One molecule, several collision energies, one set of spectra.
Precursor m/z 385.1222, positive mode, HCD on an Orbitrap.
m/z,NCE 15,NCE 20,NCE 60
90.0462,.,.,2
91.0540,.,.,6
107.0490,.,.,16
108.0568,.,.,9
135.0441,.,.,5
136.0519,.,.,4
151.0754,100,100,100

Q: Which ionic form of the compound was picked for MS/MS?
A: [M+H]+
Q: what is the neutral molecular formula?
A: C20H20N2O4S
Q: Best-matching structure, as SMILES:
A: COc1ccc(CNCc2csc(-c3ccc4c(c3)OCO4)n2)cc1OC
